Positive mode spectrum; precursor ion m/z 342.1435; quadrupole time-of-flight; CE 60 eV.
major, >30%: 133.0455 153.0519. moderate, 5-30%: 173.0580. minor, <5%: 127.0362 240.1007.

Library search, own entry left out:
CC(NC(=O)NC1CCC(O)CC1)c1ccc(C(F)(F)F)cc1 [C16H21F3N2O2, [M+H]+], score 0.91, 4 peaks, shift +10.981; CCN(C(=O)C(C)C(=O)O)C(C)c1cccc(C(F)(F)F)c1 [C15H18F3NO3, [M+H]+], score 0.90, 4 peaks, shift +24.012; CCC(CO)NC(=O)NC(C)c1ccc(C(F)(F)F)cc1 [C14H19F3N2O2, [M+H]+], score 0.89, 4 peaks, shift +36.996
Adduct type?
[M+H]+
Enter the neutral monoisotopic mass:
341.1351
What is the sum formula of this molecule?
C16H18F3N3O2
Note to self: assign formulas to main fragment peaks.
173.0580 C9H8F3+
Notes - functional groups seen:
alcohol, tertiary amine, benzene ring, pyrrolidine, trifluoromethyl
Q: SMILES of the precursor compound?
Cc1noc(C2CC(O)CN2CCc2cccc(C(F)(F)F)c2)n1
